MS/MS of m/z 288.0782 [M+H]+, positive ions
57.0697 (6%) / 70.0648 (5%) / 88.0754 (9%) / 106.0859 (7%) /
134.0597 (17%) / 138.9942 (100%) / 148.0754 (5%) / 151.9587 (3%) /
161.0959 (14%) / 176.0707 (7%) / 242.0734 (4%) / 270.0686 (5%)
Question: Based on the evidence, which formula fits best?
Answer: C16H14ClNO2
Question: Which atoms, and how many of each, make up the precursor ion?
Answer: C16H15ClNO2+
Question: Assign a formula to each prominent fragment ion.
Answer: 270.0686 C16H13ClNO+, 176.0707 C10H10NO2+, 148.0754 C9H10NO+, 138.9942 C7H4ClO+, 134.0597 C8H8NO+
Question: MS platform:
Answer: Orbitrap ID-X
Question: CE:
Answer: NCE 45
